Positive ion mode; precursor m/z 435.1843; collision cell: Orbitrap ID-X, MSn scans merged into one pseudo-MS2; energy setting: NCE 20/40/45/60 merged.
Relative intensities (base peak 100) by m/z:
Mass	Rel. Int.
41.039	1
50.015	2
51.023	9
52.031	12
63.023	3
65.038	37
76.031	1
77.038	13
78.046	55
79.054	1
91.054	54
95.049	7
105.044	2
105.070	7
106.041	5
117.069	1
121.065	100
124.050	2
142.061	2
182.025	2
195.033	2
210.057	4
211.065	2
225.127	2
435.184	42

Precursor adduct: [M+H]+. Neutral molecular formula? C24H26N4O2S. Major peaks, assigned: 121.065 C8H9O+; 91.054 C7H7+; 78.046 C6H6+; 77.038 C6H5+; 65.038 C5H5+. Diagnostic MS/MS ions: 91.054 = benzyl/tropylium; 77.038 = phenyl. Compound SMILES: CCn1nc(C)c2nc(SCc3cccc(OC)c3)n(CCc3ccccc3)c(=O)c21.
